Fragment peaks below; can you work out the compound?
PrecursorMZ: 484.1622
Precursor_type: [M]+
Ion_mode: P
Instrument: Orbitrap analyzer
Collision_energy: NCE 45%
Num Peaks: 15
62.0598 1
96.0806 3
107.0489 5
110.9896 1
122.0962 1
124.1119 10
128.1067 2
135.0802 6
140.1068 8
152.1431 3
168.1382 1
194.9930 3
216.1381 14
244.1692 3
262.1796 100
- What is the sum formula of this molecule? C26H30NO4S2+
- Assign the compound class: Organoheterocyclic compounds > Quinuclidines
- Resolved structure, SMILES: O=C(OC1C[N+]2(CCCOc3ccccc3)CCC1CC2)C(O)(c1cccs1)c1cccs1
- Give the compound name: Aclidinium
